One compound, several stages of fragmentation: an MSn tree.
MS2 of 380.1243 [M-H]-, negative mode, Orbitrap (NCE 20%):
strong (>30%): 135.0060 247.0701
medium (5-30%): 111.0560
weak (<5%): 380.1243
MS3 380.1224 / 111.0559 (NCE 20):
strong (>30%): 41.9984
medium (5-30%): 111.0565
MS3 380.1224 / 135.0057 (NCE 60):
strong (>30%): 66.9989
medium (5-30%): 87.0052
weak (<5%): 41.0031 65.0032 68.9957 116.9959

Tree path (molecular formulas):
C18H17F3N3O3-, minus C13H10F3NO2 gives C5H7N2O-
Provide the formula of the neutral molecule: C18H18F3N3O3
Tentative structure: Cc1ccc(NC(=O)N2CCN(C(=O)c3ccoc3C(F)(F)F)CC2)cc1
